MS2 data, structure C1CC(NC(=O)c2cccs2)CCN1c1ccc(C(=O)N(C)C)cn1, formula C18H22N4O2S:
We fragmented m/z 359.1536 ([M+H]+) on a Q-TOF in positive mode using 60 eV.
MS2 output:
+++ > 30 %: 110.990 135.056 178.098. ++ 5–30 %: 149.072 106.029 72.044 133.040 78.034 161.071 204.114 82.995 105.045. + ≤ 5 %: 97.076 159.056 122.060.
Collision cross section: 190.7
